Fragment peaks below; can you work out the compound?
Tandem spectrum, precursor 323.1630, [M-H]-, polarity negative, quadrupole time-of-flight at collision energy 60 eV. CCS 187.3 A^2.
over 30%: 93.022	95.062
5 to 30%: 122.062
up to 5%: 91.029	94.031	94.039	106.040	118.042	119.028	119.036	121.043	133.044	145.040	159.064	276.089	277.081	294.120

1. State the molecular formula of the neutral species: C17H20N6O
2. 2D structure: CCOc1cc(CNc2cncc(-n3nc(C)cc3C)n2)ccn1
